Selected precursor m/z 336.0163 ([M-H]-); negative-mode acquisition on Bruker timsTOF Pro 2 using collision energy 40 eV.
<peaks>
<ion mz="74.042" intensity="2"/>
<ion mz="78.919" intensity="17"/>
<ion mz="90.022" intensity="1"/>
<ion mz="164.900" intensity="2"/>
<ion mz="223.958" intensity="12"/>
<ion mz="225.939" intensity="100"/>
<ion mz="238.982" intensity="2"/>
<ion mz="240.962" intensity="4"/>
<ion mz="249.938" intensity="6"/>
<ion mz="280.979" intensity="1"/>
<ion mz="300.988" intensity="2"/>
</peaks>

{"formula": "C11H14BrF2N3O2", "smiles": "COc1ncc(NC(=O)N(C)CC(F)F)c(C)c1Br", "name": "1-(5-bromo-6-methoxy-4-methylpyridin-3-yl)-3-(2,2-difluoroethyl)-3-methylurea"}
